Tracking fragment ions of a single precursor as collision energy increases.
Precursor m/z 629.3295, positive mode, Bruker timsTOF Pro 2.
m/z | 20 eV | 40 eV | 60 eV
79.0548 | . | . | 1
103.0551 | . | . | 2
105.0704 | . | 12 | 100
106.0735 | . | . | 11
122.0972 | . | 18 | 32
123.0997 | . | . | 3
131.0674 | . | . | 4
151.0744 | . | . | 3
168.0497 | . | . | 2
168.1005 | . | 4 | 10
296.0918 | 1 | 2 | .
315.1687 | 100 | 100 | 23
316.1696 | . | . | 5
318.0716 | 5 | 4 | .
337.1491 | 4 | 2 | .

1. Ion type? [2M+H]+
2. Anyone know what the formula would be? C16H21F3N2O
3. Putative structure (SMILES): O=C(NCCc1ccccc1)NC1CCCC(C(F)(F)F)C1
